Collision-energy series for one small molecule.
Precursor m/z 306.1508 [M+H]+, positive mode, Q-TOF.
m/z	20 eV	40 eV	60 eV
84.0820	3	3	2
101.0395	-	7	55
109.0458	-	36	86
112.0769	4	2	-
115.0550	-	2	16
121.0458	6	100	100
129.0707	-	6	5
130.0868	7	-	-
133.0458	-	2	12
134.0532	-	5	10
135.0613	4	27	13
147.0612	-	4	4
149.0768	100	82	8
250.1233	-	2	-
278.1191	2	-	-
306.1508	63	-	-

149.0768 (C10H10F+) is most intense at low collision energy but is overtaken by 121.0458 (C8H6F+) at high collision energy.
Write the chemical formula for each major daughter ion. 149.0768 C10H10F+; 135.0613 C9H8F+; 134.0532 C9H7F+; 133.0458 C9H6F+; 121.0458 C8H6F+; 109.0458 C7H6F+. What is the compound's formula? C17H20FNO3. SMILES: c1(F)ccc(C2(C(=O)N3CCC(C)(C(=O)O)C3)CCC2)cc1.
